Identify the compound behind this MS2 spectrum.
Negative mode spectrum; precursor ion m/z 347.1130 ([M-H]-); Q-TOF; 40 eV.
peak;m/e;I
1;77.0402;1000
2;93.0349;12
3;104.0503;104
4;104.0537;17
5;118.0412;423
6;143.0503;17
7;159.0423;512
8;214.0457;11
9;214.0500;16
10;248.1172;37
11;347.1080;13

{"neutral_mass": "348.1198", "precursor_ion": "C17H14F3N4O-", "fragments": "159.0423 C8H6F3-; 118.0412 C6H4N3-; 77.0402 C6H5-", "formula": "C17H15F3N4O", "rdbe": "11", "groups": "amide; benzene ring; trifluoromethyl", "smiles": "O=C(Cn1nnc2ccccc21)NCCc1ccc(C(F)(F)F)cc1"}
